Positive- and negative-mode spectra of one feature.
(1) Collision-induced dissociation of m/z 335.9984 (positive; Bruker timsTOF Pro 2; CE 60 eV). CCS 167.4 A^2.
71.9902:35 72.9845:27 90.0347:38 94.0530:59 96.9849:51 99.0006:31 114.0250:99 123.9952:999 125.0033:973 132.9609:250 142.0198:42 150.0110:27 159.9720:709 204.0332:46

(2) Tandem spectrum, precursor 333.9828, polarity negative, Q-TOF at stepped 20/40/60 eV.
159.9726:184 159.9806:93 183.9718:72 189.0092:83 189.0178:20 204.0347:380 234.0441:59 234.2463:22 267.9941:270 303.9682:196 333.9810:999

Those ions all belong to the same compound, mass 334.9911 from 335.9984 as [M+H]+; 334.9901 from 333.9828 as [M-H]-.
{"formula": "C11H11Cl2N3O3S", "fragments": "from the [M+H]+ precursor, 159.9720 C6H4Cl2N+, 123.9952 C6H3ClN+, 114.0250 C4H6N2S+, 96.9849 C3HN2S+, 94.0530 C5H6N2+", "smiles": "Clc1cnc(CS(=O)(=O)c2ncc(CO)n2C)c(Cl)c1", "name": "{2-[(3,5-dichloropyridin-2-yl)methanesulfonyl]-1-methyl-1H-imidazol-5-yl}methanol"}
